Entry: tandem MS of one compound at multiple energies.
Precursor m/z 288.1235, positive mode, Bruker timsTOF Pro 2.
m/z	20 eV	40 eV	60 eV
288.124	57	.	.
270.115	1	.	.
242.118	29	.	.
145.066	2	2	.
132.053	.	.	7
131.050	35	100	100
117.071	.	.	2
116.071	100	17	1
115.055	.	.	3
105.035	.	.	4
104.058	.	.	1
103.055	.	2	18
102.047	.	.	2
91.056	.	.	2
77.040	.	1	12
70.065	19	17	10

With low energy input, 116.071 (C5H10NO2+) is the prominent product ion; with high energy input, 131.050 (C9H7O+) is.
{"adduct": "[M+H]+", "fragments": "242.118 C15H16NO2+; 131.050 C9H7O+; 116.071 C5H10NO2+; 103.055 C8H7+; 77.040 C6H5+; 70.065 C4H8N+", "formula": "C16H17NO4", "smiles": "O=C(O)C1CCCN1C(=O)CCc1cc2ccccc2o1"}
